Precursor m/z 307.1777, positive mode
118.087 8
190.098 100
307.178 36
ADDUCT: [M+H]+
NEUTRAL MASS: 306.1692
CANDIDATE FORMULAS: C15H22N4O3 (+4.0 ppm), C13H19FN8 (-4.1 ppm), C10H22F4N4O2 (+8.3 ppm), C20H22N2O (-9.1 ppm); 17 CHNOPSFCl formulas within 10 ppm
FORMULA: C15H22N4O3
FRAGMENTS: 190.098 C10H12N3O+; 118.087 C5H12NO2+
RDBE: 7
SMILES: O=C(Nc1cccnc1N1CCCC1)N1CC(O)CC1CO
INSTRUMENT: Bruker timsTOF Pro 2
COLLISION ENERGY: 20 eV
